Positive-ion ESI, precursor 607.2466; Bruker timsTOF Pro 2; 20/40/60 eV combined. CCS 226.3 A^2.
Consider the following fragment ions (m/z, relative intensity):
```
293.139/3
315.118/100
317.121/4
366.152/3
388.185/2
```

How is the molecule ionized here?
[2M+Na]+
Neutral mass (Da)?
292.1284
Elemental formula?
C12H16N6O3
Exercise: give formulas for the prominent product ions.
315.118 C12H16N6NaO3+
Equivalents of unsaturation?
8
